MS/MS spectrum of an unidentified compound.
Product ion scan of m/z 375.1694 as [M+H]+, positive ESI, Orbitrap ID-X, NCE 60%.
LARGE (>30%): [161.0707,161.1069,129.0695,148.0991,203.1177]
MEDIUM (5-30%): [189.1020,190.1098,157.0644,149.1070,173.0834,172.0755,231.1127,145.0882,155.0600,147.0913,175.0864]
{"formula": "C23H22N2O3", "smiles": "CC(=O)N1CCCc2ccc(NC(=O)COc3ccc4ccccc4c3)cc21"}
